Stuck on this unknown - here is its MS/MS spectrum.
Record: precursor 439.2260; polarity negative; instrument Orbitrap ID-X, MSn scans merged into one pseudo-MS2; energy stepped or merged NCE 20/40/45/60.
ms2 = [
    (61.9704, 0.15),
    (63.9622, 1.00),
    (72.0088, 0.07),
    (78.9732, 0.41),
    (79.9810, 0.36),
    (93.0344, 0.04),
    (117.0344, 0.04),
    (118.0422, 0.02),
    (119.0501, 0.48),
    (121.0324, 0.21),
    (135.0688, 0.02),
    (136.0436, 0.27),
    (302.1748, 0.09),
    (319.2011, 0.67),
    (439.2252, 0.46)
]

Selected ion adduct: [M-H]-
What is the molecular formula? C22H36N2O5S
What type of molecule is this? Amino acids, peptides, and analogues
SMILES: CCCCS(=O)(=O)NC(Cc1ccc(OCCCCC2CCNCC2)cc1)C(=O)O
What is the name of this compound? tirofiban
